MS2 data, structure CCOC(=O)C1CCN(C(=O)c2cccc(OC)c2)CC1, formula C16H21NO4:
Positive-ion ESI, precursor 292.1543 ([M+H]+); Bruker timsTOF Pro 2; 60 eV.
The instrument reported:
strong (> 30 %): 77.040 [C6H5+]	92.027 [C6H4O+]	107.050 [C7H7O+]
medium (5–30 %): 79.056 [C6H7+]	135.046
